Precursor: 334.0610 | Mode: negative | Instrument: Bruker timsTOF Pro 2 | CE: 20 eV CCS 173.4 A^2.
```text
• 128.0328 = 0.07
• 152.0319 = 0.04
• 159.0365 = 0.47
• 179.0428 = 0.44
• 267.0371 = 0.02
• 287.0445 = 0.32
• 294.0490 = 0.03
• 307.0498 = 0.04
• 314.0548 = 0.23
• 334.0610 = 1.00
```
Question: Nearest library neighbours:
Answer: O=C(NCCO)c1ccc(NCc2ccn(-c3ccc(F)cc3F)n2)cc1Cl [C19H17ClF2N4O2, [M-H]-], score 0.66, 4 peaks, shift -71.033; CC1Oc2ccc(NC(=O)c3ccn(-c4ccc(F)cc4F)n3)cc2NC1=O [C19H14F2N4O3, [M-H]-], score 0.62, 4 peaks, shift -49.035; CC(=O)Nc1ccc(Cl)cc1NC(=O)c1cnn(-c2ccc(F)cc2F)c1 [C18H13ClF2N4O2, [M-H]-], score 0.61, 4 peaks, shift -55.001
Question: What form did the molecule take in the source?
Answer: [M-H]-
Question: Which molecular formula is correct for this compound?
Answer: C16H9F4N3O
Question: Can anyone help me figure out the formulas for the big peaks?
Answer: 314.0548 C16H7F3N3O-, 179.0428 C9H5F2N2-, 159.0365 C9H4FN2-
Question: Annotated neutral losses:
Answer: FH (hydrogen fluoride) to 314.0548
Question: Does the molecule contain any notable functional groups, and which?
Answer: amide; benzene ring; pyrazole; aryl fluoride
Question: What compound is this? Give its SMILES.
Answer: O=C(Nc1cc(F)ccc1F)c1cnn(-c2ccc(F)cc2F)c1
